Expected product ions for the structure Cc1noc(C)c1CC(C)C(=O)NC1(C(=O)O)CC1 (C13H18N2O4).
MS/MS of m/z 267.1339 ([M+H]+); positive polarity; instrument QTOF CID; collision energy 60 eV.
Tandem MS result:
above 30% of base peak: 80.050 77.039 96.081 81.057 82.066 68.050. 5-30%: 94.066 110.060 79.054 95.073 91.055 82.029 132.070 124.077 95.061.
CCS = 155.2
